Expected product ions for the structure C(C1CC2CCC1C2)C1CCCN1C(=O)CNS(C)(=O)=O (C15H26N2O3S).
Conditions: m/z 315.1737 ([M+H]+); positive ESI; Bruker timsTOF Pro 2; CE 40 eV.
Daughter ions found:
mz,intensity,formula
180.1755,999,C12H22N+
121.1019,834,C9H13+
108.0120,799,C2H6NO2S+
95.0862,731,C7H11+
81.0708,719,C6H9+
163.1491,405,C12H19+
93.0705,394,C7H9+
107.0862,369,C8H11+
79.0549,314,C6H7+
190.1597,169,C13H20N+
237.1969,149,C14H25N2O+
109.1018,131,C8H13+
91.0550,117,C7H7+
135.1176,114,C10H15+
77.0394,95,C6H5+
206.1544,72,C13H20NO+
